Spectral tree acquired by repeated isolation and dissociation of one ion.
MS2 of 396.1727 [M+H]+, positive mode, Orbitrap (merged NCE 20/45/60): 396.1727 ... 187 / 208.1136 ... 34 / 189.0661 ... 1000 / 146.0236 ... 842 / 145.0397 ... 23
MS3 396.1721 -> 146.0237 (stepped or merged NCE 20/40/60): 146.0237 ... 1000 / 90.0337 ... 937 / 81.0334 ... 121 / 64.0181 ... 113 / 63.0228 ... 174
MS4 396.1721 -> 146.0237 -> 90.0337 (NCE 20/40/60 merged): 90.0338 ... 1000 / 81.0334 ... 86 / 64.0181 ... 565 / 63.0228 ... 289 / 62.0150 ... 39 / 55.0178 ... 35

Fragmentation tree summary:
C22H23FN3O3+ -(C14H19FN2O)-> C8H4NO2+ -(C2O2)-> C6H4N+
FORMULA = C22H22FN3O3
SMILES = c1cc(C(=O)C2CCN(CCn3c(=O)[nH]c4ccccc4c3=O)CC2)ccc1F
NAME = Ketanserin
